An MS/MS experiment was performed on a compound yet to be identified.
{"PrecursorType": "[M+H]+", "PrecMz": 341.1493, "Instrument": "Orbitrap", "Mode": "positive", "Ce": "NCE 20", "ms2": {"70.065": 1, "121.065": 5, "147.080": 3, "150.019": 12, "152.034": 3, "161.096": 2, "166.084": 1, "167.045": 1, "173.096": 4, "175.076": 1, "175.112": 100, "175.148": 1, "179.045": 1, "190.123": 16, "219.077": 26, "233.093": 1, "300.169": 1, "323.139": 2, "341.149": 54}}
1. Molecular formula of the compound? C19H20N2O4
2. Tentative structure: C1CC(Cc2cccc(OC)c2)N(C(=O)c2cncc(C(=O)O)c2)C1
